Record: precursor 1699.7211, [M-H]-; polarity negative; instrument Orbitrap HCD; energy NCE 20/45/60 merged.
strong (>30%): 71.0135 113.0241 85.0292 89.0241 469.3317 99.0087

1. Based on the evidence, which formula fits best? C77H120O41
2. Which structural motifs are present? carboxylic acid, ester, aldehyde, alcohol, glycoside
3. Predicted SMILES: C1(OC2C(O)COC(OC3C(C)OC(OC4C(OC(=O)C56CCC(C)(C)CC5C5=CCC7C8(C)CCC(OC9OC(C(=O)O)C(O)C(OC%10OCC(O)C(O)C%10O)C9OC9OC(CO)C(O)C(O)C9O)C(C)(C=O)C8CCC7(C)C5(C)CC6)OC(C)C(OC(C)=O)C4O)C(O)C3OC3OC(CO)C(O)C(O)C3O)C2O)OCC(O)C(O)C1O
